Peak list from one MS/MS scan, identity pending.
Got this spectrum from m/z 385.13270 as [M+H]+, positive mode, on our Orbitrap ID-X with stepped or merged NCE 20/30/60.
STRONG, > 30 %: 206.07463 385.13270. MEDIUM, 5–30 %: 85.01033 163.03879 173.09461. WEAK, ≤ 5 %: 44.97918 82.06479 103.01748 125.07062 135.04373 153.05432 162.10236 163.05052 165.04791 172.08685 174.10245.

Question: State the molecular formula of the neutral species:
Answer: C19H20N4O3S
Question: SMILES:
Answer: COC(=O)c1ccc(C(=O)NCCc2csc(-n3nc(C)cc3C)n2)cc1
